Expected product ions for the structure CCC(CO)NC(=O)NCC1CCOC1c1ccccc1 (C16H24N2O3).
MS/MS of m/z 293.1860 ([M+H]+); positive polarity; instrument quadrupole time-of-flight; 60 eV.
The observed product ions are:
Product m/z,intensity,Ion
91.055,21,C7H7+
102.046,2,C8H6+
115.055,26,C9H7+
117.070,3,C9H9+
127.055,23,C10H7+
128.063,100,C10H8+
141.070,6,C11H9+
143.087,2,C11H11+
CCS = 170.7
